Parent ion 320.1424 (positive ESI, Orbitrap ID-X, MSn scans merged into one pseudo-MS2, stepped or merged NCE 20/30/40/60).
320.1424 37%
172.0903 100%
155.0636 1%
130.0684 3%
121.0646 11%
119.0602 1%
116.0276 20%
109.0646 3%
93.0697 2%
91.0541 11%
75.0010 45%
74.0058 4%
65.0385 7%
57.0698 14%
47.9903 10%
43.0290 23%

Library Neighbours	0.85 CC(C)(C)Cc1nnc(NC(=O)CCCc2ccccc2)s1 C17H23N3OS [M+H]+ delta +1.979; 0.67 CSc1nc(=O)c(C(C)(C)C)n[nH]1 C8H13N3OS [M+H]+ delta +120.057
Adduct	[M+H]+
Formula	C16H21N3O2S
Diagnostic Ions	91.0541 = benzyl/tropylium, 57.0698 = butyl cation
Smiles	COc1ccccc1CC(=O)Nc1nnc(CC(C)(C)C)s1
